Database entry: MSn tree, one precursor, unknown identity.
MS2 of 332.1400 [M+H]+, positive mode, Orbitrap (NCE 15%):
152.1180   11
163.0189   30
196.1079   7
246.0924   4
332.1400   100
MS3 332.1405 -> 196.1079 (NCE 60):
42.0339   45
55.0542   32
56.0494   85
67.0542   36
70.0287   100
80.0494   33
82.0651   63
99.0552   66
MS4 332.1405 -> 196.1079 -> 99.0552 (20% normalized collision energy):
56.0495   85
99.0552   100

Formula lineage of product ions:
C17H19FN3O3+ -(C8H5FO)-> C9H14N3O2+ -(C5H7NO)-> C4H7N2O+
formula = C17H18FN3O3
smiles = c1cc(C(=O)N2CCCC(N3CCNC3=O)C2)c2ccoc2c1F
